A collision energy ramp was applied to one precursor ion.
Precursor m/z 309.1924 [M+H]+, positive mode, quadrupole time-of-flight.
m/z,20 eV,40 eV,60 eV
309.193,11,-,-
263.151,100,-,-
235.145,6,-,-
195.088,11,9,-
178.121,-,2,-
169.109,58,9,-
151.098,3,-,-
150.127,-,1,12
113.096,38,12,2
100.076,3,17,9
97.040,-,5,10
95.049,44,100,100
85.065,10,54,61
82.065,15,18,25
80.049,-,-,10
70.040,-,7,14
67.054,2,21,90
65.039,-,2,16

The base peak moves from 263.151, C13H19N4O2+, at the lowest energy to 95.049, C6H7O+, at the highest.
Question: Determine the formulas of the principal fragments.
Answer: 263.151 C13H19N4O2+; 195.088 C8H11N4O2+; 169.109 C7H13N4O+; 150.127 C10H16N+; 113.096 C7H13O+; 100.076 C5H10NO+; 97.040 C4H5N2O+; 95.049 C6H7O+
Question: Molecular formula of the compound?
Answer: C15H24N4O3
Question: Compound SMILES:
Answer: CCOC1(C(=O)N2CCC(O)(Cn3ccnn3)C2)CCCC1
